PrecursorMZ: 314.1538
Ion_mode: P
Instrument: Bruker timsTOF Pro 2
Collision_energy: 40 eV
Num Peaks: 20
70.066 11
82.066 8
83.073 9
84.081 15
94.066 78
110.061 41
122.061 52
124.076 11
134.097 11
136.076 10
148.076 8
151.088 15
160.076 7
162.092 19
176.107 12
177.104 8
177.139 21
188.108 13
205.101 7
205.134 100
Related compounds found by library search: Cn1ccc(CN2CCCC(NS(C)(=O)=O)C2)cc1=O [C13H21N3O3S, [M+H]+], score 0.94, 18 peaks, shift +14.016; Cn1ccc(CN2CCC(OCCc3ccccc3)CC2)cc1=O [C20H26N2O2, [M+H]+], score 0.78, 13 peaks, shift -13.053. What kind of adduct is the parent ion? [M+H]+. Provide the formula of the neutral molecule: C14H23N3O3S. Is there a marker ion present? 84.081 = tetrahydropyridinium (piperidine type). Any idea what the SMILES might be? O=c1cc(CN2CCCC(NS(=O)(=O)CC)C2)ccn1C. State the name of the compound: N-{1-[(1-methyl-2-oxo-1,2-dihydropyridin-4-yl)methyl]piperidin-3-yl}ethane-1-sulfonamide.
